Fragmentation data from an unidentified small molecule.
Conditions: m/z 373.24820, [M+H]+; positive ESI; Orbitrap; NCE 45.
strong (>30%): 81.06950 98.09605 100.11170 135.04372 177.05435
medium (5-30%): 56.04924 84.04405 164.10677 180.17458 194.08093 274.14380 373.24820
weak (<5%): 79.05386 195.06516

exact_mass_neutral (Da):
372.2413
Ion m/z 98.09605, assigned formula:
C6H12N+
Identify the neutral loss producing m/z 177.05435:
C12H24N2
Formula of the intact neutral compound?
C22H32N2O3
Can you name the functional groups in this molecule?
amide, tertiary amine, benzene ring, piperidine
Report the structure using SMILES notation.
CC1CCN(C2CCC(NC(=O)CC3COc4ccccc4O3)CC2)CC1
